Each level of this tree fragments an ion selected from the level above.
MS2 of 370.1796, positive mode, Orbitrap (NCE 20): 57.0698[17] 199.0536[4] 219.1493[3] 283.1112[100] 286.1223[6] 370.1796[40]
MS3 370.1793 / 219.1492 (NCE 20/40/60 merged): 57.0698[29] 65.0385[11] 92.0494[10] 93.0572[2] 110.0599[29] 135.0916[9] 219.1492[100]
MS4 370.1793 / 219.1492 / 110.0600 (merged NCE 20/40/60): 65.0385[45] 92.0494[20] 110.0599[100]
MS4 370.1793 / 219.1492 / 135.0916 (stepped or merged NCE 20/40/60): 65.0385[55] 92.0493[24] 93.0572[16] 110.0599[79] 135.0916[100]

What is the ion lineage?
C17H28N3O4S+, minus C4H9NO3S gives C13H19N2O+, minus C7H11N gives C6H8NO+
C17H28N3O4S+, minus C4H9NO3S gives C13H19N2O+, minus C5H8O gives C8H11N2+
- Which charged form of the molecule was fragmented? [M+H]+
- What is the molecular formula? C17H27N3O4S
- Compound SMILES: N1(S(=O)(=O)CCN(Cc2ccccn2)C(=O)C(C)(C)C)CCOCC1
